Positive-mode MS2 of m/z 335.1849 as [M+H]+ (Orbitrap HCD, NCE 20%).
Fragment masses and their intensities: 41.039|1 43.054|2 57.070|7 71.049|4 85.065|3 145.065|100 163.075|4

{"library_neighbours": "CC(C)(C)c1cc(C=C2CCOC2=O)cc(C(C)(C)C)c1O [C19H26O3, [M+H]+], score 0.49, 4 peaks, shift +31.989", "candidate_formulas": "C9H24F2N6O5 (0.0 ppm), C17H28F2O2S (-0.6 ppm), C19H26O5 (-1.2 ppm), C13H27N4O4P (+1.9 ppm); 16 CHNOPSFCl formulas within 5 ppm", "formula": "C19H26O5", "precursor_ion": "C19H27O5+", "fragments": "163.075 C10H11O2+; 145.065 C10H9O+; 85.065 C5H9O+; 71.049 C4H7O+; 57.070 C4H9+", "diagnostic_ions": "57.070 = butyl cation", "class": "Benzenoids > Phenol esters", "groups": "ester; benzene ring; epoxide", "smiles": "CC(CC)C(=O)Oc1cc(C)ccc1C1(COC(=O)C(C)C)CO1"}
